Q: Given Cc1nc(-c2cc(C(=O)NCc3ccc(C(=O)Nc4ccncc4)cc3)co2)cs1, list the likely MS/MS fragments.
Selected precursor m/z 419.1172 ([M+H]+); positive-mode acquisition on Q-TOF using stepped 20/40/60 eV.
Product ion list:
mass = 96.045; h = 28; annotation = C5H6NO+ | mass = 99.014; h = 4; annotation = C4H5NS+ | mass = 126.001; h = 5 | mass = 132.045; h = 4; annotation = C8H6NO+ | mass = 136.022; h = 13; annotation = C7H6NS+ | mass = 164.017; h = 22; annotation = C8H6NOS+ | mass = 171.068; h = 9 | mass = 192.012; h = 60; annotation = C9H6NO2S+ | mass = 297.071; h = 12; annotation = C16H13N2O2S+ | mass = 325.065; h = 50; annotation = C17H13N2O3S+ | mass = 327.064; h = 4 | mass = 419.118; h = 100; annotation = C22H19N4O3S+.
CCS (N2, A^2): 201.6
